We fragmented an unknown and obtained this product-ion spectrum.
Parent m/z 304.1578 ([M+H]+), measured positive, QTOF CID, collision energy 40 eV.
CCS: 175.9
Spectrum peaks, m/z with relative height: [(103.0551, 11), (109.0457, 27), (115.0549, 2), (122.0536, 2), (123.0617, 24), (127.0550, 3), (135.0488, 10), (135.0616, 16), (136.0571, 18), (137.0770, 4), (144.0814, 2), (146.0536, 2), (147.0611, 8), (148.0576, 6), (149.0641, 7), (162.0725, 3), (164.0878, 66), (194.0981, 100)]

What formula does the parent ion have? C15H19FN5O+
Assign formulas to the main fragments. 194.0981 C11H13FNO+, 164.0878 C10H11FN+, 147.0611 C10H8F+, 136.0571 C8H7FN+, 135.0616 C9H8F+, 135.0488 C8H6FN+, 123.0617 C8H8F+, 109.0457 C7H6F+
What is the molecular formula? C15H18FN5O
What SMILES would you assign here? c1cc(F)ccc1C1CN(Cc2nnnn2C2CC2)CCO1
